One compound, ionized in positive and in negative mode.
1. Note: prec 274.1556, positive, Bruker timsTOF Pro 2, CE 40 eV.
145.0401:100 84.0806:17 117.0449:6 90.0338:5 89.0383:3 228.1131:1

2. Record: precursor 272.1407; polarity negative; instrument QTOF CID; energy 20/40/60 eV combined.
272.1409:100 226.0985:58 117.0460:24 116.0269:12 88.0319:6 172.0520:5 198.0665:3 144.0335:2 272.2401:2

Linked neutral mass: 273.1483 from 274.1556 as [M+H]+; 273.1480 from 272.1407 as [M-H]-
FORMULA	C15H19N3O2
FRAGMENTS	from the [M+H]+ precursor, 145.0401 C8H5N2O+, 117.0449 C7H5N2+, 90.0338 C6H4N+, 84.0806 C5H10N+
SMILES	CCOC1CCCN(C(=O)c2n[nH]c3ccccc23)C1
NAME	3-(3-ethoxypiperidine-1-carbonyl)-1H-indazole
